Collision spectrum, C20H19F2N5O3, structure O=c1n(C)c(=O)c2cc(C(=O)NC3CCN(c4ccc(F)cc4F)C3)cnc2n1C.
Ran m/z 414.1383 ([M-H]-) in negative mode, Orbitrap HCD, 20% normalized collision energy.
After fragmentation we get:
+++ (above 30% of base peak): 208.0720 414.1381 [C20H18F2N5O3-]
++ (5-30%): 151.0506
+ (below 5%): 46.0167 164.0824 [C8H10N3O-] 177.0827 [C10H10FN2-] 223.0682
